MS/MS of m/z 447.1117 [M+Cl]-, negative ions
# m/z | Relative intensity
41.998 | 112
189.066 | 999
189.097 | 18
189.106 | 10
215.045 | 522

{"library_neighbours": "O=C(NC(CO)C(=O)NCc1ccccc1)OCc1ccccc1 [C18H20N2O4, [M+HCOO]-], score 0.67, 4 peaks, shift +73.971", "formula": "C25H20N2O4", "fragments": "215.045 C11H7N2O3-; 41.998 CNO-", "smiles": "N#Cc1ccc(C(CC(=O)O)NC(=O)OCC2c3ccccc3-c3ccccc32)cc1", "instrument": "Orbitrap ID-X", "collision_energy": "NCE 20%"}
